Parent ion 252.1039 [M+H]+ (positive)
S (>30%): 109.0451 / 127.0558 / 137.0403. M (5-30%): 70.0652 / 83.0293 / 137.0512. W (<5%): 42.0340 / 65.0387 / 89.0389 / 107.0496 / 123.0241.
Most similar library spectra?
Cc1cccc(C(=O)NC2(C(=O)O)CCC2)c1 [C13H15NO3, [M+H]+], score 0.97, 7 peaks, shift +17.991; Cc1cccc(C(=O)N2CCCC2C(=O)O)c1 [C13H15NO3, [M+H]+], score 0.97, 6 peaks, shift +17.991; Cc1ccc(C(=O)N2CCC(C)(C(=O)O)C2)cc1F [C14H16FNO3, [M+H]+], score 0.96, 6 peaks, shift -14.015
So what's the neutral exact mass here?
251.0958
Candidate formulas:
C8H18ClN5S (-2.1 ppm), C13H14FNO3 (+3.4 ppm), C10H19Cl2N3 (+4.1 ppm); 6 CHNOPSFCl formulas within 5 ppm
Deduce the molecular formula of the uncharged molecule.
C13H14FNO3
Give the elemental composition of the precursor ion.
C13H15FNO3+
Anyone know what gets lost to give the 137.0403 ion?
C5H9NO2
Tentative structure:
Cc1cc(F)cc(C(=O)NC2(C(=O)O)CCC2)c1
MS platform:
Orbitrap ID-X
Collision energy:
NCE 60%
